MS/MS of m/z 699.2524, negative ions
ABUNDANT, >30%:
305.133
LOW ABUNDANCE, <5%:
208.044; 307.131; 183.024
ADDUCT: [2M-H]-
NEUTRAL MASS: 350.1300
FORMULA: C17H22N2O4S
FRAGMENTS: 305.133 C16H21N2O2S-
RDBE: 8
SMILES: NS(=O)(=O)c1ccc(N2CCCC3(CC=CCC3)C2)c(C(=O)O)c1
NAME: 2-{2-azaspiro[5.5]undec-8-en-2-yl}-5-sulfamoylbenzoic acid
INSTRUMENT: Bruker timsTOF Pro 2
COLLISION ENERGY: 60 eV
CCS: 249.2
